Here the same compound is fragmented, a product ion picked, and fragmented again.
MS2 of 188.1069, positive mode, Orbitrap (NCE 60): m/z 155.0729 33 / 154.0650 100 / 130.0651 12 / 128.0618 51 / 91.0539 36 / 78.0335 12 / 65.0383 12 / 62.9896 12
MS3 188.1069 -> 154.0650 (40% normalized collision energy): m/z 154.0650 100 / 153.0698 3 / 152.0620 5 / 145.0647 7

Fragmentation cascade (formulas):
C12H14NO+ -(CH6O)-> C11H8N+
adduct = [M+H-H2O]+
formula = C12H15NO2
smiles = Cc1ccc(N2CCCC2)c(C(=O)O)c1
